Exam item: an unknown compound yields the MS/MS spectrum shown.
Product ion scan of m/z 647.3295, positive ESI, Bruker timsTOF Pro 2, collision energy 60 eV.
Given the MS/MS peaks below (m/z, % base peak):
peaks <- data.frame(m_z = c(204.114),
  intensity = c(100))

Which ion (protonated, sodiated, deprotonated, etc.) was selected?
[2M+Na]+
Molecular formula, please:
C16H20N6O
What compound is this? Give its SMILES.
n1nc(C2CC2)cn1CC1CCCN1C(=O)c1ccnnc1C
